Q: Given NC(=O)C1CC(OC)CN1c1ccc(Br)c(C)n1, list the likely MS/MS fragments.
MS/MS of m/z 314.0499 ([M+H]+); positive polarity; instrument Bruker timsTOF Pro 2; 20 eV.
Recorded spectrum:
moz 237.003; rel 6; ion C10H10BrN2+ / moz 269.029; rel 100; ion C11H14BrN2O+ / moz 297.024; rel 11; ion C12H14BrN2O2+ / moz 314.050; rel 12; ion C12H17BrN3O2+
Ion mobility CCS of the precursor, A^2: 158.0
